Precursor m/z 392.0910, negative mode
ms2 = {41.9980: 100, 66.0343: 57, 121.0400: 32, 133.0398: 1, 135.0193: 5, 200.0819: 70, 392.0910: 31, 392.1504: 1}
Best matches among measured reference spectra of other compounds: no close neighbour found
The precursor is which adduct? [M-H]-
Monoisotopic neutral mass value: 393.0993
Formulas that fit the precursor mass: C15H21FNO8P (-1.5 ppm), C12H26Cl2FN5S2 (-2.0 ppm), C20H16ClN5O2 (-2.5 ppm), C25H15NO4 (-4.7 ppm); 80 CHNOPSFCl formulas within 5 ppm
Composition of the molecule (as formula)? C20H16ClN5O2
Major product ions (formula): 66.0343 C4H4N-, 41.9980 CNO-
Title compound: 1-{[5-(4-CHLOROPHENYL)-1,2,4-OXADIAZOL-3-YL]METHYL}-N-[(PYRIDIN-3-YL)METHYL]-1H-PYRROLE-2-CARBOXAMIDE
Which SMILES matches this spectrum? O=C(NCc1cccnc1)c1cccn1Cc1noc(-c2ccc(Cl)cc2)n1
Instrument: Orbitrap ID-X
Energy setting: NCE 20/30/60 merged
